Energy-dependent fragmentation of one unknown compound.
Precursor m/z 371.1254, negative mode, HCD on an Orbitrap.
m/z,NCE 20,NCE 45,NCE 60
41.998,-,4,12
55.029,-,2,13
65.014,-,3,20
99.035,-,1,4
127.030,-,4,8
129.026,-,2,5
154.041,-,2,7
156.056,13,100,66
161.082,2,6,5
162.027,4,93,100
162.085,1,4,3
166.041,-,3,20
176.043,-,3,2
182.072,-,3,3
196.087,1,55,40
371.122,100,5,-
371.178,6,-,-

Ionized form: [M-H]-. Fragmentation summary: 156.056 C9H6N3-, 41.998 CNO-. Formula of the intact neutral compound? C15H16F4N6O. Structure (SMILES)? Cc1nc(N(C)CC2CN(c3cc(C(F)(F)F)ncn3)C2)[nH]c(=O)c1F.
